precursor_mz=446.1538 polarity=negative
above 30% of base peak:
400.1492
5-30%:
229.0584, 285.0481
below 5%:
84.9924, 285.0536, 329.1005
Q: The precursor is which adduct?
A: [M+HCOO]-
Q: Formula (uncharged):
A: C18H22F3N3O4
Q: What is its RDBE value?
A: 8
Q: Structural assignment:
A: CCN(C(=O)NC1CCN(c2cccc(OC(F)(F)F)c2)C1=O)C1CCOC1
Q: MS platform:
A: Bruker timsTOF Pro 2
Q: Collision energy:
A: stepped 20/40/60 eV
Q: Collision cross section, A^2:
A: 204.4
